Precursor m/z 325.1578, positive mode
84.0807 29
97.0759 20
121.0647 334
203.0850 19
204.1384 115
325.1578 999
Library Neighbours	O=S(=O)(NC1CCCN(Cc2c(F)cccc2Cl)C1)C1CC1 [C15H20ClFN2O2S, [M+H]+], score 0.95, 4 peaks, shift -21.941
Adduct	[M+H]+
Candidate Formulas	C16H24N2O3S (-0.7 ppm), C11H25ClN6OS (+1.9 ppm), C16H21F5O (-2.3 ppm), C17H25O4P (+4.6 ppm), C16H27ClF2S (+4.7 ppm); 20 CHNOPSFCl formulas within 5 ppm
Formula	C16H24N2O3S
Rdbe	6
Smiles	COc1cccc(CN2CCCC(NS(=O)(=O)C3CC3)C2)c1
Instrument	Orbitrap ID-X
Collision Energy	NCE 20
